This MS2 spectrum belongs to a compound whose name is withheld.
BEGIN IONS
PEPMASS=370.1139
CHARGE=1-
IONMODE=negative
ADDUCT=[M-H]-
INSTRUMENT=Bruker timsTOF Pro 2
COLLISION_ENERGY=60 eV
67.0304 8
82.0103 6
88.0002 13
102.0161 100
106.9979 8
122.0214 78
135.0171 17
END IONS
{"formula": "C15H16F3N5O3", "smiles": "Cn1ncc(C(F)(F)F)c1C(=O)N1CCC(n2cc(C(=O)O)cn2)CC1"}
